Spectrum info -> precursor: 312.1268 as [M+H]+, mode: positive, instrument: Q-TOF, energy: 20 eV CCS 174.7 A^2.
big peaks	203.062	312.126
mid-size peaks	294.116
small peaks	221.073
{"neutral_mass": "311.1182", "formula": "C16H14FN5O", "precursor_ion": "C16H15FN5O+", "smiles": "Cc1cc(C(=O)NCc2cnccn2)nn1-c1ccc(F)cc1"}
